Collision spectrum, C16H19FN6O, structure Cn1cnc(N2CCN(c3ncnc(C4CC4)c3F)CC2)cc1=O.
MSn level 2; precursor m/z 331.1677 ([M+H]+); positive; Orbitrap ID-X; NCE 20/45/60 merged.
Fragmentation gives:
over 30%: m/z 331.1677 [C16H20FN6O+] 180.0932 [C9H11FN3+]
5 to 30%: m/z 111.0551 [C5H7N2O+] 137.0708 [C7H9N2O+] 152.0817 [C7H10N3O+] 178.0977 [C9H12N3O+] 160.0868 [C9H10N3+]
up to 5%: m/z 109.0757 206.1089 [C11H13FN3+] 273.1151 153.0821 59.0602 221.1200 [C11H14FN4+] 44.0493 [C2H6N+] 133.0758
